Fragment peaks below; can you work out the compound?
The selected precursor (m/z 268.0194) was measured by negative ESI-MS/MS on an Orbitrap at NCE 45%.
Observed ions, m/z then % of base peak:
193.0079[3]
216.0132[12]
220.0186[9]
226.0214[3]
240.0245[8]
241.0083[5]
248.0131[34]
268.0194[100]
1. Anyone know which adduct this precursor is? [M]-
2. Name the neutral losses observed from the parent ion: CO (carbon monoxide) to 240.0245
3. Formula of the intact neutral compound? C13H2F2N4O
4. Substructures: ketone; nitrile; benzene ring; aryl fluoride
5. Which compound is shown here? NQO1 substrate
6. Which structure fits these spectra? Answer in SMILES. n1c(C#N)c(C#N)nc2c1-c1cc(F)c(F)cc1C2=O
